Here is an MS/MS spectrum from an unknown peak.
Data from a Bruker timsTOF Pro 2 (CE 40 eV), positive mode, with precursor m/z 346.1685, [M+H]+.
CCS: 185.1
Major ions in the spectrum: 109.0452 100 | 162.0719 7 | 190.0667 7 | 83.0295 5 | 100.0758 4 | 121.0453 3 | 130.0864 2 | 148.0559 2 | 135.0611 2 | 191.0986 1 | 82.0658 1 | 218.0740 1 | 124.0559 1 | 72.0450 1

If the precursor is [M+H]+, then M = 346.1685 - 1.0073 = 345.1612 Da.
Elemental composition C17H20FN5O2 (+3.2 ppm, RDBE 10), picked from 47 formulas within 10 ppm.
Interpretation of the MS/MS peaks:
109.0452 C7H6F+, loss of C10H15N5O2; fluorobenzyl
100.0758 C5H10NO+, loss of C12H11FN4O
Annotated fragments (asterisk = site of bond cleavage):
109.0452 *Cc1ccc(F)cc1
The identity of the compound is CCNC(=O)C1CN(C(=O)c2nnn(Cc3ccc(F)cc3)c2C)C1, formula C17H20FN5O2.
